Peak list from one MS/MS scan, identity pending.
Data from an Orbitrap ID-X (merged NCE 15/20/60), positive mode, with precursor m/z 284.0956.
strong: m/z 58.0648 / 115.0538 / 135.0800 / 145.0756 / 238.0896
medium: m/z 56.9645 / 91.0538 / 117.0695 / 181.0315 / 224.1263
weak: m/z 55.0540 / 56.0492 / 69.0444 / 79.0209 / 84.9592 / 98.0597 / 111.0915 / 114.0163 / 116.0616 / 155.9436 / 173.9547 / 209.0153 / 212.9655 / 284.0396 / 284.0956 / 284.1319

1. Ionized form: [M+H]+
2. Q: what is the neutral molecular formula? C13H17NO4S
3. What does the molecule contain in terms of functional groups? carboxylic acid; sulfonamide; benzene ring
4. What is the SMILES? CC(C(=O)O)N(C)S(=O)(=O)c1ccc2c(c1)CCC2
